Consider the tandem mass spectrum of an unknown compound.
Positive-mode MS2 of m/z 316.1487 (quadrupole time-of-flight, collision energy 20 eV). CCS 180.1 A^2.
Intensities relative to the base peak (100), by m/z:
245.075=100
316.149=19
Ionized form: [M+H]+. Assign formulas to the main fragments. 245.075 C13H13N2OS+. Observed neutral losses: C4H9N (pyrrolidine) to 245.075. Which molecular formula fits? C17H21N3OS. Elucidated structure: Cc1cc(C)cc(-n2ccnc2SCC(=O)N2CCCC2)c1.
